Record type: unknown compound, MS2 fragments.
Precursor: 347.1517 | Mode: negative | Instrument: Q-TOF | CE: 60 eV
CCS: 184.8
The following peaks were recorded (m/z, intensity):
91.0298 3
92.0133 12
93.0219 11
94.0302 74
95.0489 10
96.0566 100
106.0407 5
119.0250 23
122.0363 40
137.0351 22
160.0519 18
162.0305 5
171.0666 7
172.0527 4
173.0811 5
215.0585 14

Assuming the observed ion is [M-H]-, M is 347.1517 + 1.0073 = 348.1590 Da.
Of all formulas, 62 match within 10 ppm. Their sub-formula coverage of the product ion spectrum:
C12H22ClFN8O +0.2 ppm, 98%
C20H20N4O2 +1.0 ppm, 99%
C17H21FN4O3 -2.3 ppm, 100%
Result: C20H20N4O2 (+1.0 ppm, RDBE 13). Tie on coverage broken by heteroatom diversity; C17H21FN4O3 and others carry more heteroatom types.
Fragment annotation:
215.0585 C10H7N4O2-, loss of C10H12
137.0351 C6H5N2O2-, loss of C14H14N2
122.0363 C5H4N3O-, loss of C15H15NO
119.0250 C6H3N2O-, loss of C14H16N2O
96.0566 C4H6N3-, loss of C16H13NO2
94.0302 C5H4NO-, loss of C15H15N3O
92.0133 C5H2NO-, loss of C15H17N3O
Fragment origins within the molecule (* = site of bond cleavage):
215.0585 *n1ncc(C)c1NC(=O)c1cccnc1O
137.0351 *NC(=O)c1cccnc1O
122.0363 *C(=O)Nc1c(C)cnn1*
119.0250 *NC(=O)c1cccnc1*
With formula C20H20N4O2, the structure that explains the spectrum is Cc1cnn(C2CCCc3ccccc32)c1NC(=O)c1cccnc1O.
